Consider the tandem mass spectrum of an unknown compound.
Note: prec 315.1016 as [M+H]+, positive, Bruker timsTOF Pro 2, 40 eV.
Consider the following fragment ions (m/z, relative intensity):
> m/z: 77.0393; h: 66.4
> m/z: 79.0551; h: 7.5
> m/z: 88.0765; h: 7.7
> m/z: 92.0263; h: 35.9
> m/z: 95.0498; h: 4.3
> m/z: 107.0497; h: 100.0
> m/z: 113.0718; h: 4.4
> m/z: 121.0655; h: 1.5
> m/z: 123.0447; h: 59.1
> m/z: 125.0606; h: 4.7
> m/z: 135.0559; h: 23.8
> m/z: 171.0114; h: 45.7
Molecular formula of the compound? C13H18N2O5S. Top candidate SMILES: COCCN1CN(S(=O)(=O)c2ccc(OC)cc2)CC1=O.
